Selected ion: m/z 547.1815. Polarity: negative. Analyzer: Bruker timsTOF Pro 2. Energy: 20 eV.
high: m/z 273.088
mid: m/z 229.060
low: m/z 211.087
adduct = [2M-H]-
formula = C14H14N2O4
fragments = 273.088 C14H13N2O4-; 229.060 C12H9N2O3-; 211.087 C13H11N2O-
groups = carboxylic acid, amide, alcohol, benzene ring, pyridine
smiles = CC(O)C(NC(=O)c1cccc2cccnc12)C(=O)O
